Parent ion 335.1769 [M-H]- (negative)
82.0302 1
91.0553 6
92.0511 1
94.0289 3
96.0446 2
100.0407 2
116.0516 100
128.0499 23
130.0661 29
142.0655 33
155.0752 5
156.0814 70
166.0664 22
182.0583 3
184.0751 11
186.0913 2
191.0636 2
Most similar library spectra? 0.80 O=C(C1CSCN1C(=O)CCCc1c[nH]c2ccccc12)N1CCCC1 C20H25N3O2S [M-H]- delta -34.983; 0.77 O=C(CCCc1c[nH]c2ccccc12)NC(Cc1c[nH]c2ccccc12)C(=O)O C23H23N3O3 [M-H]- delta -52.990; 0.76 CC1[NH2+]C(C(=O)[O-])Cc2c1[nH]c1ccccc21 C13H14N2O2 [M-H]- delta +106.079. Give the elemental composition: C21H24N2O2. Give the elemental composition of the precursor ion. C21H23N2O2-. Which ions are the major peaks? 184.0751 C12H10NO-, 166.0664 C12H8N-, 156.0814 C11H10N-, 142.0655 C10H8N-, 130.0661 C9H8N-, 128.0499 C9H6N-, 116.0516 C8H6N-, 91.0553 C7H7-. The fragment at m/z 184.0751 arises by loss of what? C9H13NO. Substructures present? amide; alcohol; benzene ring; indole. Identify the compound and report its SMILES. O=C(CCCc1c[nH]c2ccccc12)NCC(O)Cc1ccccc1. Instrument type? Bruker timsTOF Pro 2. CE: 60 eV. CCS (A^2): 180.1.
